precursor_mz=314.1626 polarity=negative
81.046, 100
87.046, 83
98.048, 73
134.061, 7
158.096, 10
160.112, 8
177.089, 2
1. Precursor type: [M-H]-
2. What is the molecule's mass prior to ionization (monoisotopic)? 315.1695
3. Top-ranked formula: C16H21N5O2
4. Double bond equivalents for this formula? 9
5. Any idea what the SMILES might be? CC(C)(C(=O)O)C(NCc1nnnn1C1CC1)c1ccccc1
6. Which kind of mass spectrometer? Bruker timsTOF Pro 2
7. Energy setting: 40 eV
8. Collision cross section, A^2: 175.3
